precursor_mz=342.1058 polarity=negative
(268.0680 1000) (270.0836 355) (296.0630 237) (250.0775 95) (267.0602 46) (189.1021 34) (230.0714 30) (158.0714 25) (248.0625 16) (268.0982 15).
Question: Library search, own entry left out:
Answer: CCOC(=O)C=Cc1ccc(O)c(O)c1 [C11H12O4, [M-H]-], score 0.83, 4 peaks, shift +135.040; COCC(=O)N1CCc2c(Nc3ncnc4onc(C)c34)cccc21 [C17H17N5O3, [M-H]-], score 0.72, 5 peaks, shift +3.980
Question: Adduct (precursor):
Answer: [M-H]-
Question: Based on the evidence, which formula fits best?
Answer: C18H15F2N3O2
Question: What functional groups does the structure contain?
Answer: ester, aniline nitrogen, benzene ring, pyridine, aryl fluoride
Question: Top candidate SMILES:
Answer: CCOC(=O)c1cnc2nc(C)ccc2c1Nc1ccc(F)c(F)c1
Question: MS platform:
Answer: Orbitrap ID-X
Question: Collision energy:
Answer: 60% (normalized)
